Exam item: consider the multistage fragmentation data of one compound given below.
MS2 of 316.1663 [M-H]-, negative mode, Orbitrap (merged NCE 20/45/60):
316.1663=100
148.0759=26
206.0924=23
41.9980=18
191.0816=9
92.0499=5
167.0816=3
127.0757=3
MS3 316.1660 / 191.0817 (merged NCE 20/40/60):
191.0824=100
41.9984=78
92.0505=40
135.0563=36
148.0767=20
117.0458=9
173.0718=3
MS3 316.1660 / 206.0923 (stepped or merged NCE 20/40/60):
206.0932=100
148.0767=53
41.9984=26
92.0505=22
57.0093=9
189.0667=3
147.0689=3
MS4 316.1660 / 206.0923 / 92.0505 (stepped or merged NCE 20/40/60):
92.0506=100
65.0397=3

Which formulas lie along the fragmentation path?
C17H22N3O3-, minus C7H11NO gives C10H11N2O2-
C17H22N3O3-, minus C7H10O gives C10H12N3O2-, minus C4H6N2O2 gives C6H6N-
1. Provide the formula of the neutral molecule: C17H23N3O3
2. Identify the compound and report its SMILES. CCC(=O)Nc1ccc(C(=O)NNC(=O)C2CCCCC2)cc1
